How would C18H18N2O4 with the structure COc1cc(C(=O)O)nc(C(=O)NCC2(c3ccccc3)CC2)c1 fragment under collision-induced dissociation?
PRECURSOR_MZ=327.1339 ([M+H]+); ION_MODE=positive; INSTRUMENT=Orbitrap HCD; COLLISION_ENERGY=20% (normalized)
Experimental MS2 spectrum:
131.086 / 100.0 "C10H11+"
197.056 / 89.9 "C8H9N2O4+"
327.134 / 7.5 "C18H19N2O4+"
103.054 / 6.8 "C8H7+"
170.045 / 3.2
91.054 / 2.8 "C7H7+"
309.124 / 2.2 "C18H17N2O3+"
